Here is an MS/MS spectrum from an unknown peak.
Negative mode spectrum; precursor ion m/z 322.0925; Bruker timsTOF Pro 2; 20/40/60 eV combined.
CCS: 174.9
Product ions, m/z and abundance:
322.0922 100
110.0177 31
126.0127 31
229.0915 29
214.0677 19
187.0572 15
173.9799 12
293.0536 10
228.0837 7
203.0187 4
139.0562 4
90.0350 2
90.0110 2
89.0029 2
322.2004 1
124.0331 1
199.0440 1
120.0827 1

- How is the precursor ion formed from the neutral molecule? [M-H]-
- How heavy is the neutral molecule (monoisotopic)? 323.0991
- Composition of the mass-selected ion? C16H17FNO3S-
- Assign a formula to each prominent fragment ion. 293.0536 C14H12FNO3S-, 203.0187 C8H8FO3S-, 139.0562 C8H8FO-, 110.0177 C6H3FO-
- Which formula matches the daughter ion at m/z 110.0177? C6H3FO-
- Assign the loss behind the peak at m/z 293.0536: C2H5
- Assigned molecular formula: C16H18FNO3S
- Sum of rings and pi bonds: 8
- functional_groups: aniline nitrogen, sulfonamide, benzene ring, aryl fluoride
- Write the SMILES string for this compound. CCOc1cc(S(=O)(=O)Nc2ccccc2CC)ccc1F
